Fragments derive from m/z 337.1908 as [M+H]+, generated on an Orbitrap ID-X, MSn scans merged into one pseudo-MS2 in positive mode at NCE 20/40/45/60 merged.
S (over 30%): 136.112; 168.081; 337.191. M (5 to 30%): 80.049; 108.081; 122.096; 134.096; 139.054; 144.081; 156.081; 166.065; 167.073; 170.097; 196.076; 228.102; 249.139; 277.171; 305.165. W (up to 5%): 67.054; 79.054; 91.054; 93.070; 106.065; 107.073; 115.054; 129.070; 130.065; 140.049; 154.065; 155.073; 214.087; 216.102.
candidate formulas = C21H24N2O2 (-0.8 ppm), C18H28ClF3 (+1.1 ppm), C16H25ClN6 (+1.8 ppm); 15 CHNOPSFCl formulas within 5 ppm
formula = C21H24N2O2
fragments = 305.165 C20H21N2O+, 228.102 C14H14NO2+, 168.081 C12H10N+, 167.073 C12H9N+, 136.112 C9H14N+
rdbe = 11
